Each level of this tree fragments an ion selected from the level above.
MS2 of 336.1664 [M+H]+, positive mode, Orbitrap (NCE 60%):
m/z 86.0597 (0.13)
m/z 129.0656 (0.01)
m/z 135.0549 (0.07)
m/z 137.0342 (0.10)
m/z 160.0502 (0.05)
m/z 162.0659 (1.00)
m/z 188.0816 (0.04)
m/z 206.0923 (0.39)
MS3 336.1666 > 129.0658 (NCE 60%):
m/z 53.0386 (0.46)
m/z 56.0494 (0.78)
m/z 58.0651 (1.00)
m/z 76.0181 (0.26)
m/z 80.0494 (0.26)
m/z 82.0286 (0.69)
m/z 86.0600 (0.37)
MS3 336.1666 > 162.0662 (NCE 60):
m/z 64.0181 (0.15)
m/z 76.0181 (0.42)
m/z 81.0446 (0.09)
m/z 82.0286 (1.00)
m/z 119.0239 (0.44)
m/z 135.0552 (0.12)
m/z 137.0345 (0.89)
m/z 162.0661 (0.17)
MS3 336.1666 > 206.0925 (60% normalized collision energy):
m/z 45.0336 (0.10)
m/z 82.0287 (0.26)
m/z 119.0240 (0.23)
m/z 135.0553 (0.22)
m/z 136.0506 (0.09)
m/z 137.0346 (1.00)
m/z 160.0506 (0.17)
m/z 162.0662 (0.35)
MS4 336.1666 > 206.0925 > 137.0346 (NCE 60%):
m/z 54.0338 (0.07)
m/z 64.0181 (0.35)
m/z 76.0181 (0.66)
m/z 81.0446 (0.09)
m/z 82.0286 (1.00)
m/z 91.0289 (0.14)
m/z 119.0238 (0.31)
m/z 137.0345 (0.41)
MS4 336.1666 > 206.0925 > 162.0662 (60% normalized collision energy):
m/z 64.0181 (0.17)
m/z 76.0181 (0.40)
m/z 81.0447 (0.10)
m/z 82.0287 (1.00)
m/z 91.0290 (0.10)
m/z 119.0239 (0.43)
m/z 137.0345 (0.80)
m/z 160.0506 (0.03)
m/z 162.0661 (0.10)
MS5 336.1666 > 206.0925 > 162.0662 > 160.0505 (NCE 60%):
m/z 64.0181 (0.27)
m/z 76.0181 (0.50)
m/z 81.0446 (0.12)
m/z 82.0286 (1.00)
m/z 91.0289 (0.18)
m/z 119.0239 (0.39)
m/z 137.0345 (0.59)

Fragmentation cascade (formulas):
C15H22N5O4+ -(C10H13N3O2)-> C5H9N2O2+
C15H22N5O4+ -(C7H14N2O3)-> C8H8N3O+
C15H22N5O4+ -(C5H10N2O2)-> C10H12N3O2+ -(C4H7N)-> C6H5N2O2+
C15H22N5O4+ -(C5H10N2O2)-> C10H12N3O2+ -(C2H4O)-> C8H8N3O+ -(H2)-> C8H6N3O+
{"formula": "C15H21N5O4", "smiles": "NC(=O)C1CN(C(=O)Nc2ccc(N3CCOCC3)nc2)CCO1"}
